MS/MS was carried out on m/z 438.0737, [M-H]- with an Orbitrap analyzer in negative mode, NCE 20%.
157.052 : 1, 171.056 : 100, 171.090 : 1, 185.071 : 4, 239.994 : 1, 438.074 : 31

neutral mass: 439.0814
candidate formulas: C19H16F3N3O4S (-0.9 ppm), C15H19ClFN3O9 (+3.6 ppm), C19H22ClN3O3S2 (+4.2 ppm); 148 CHNOPSFCl formulas within 5 ppm
formula: C19H16F3N3O4S
smiles: S(=O)(=O)(NCCn1nc(-c2ccccc2)ccc1=O)c1ccc(OC(F)(F)F)cc1
